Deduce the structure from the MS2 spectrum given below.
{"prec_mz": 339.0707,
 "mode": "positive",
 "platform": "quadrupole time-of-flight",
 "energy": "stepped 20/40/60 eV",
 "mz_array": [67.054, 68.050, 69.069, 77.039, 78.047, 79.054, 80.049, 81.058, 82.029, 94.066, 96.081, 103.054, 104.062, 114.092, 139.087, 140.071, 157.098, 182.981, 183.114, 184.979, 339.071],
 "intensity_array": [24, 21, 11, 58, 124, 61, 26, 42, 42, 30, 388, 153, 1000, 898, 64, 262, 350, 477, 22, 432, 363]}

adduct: [M+H]+
formula: C15H19BrN2O2
smiles: CC(NC(=O)N1CC2CCC(C1)O2)c1ccc(Br)cc1
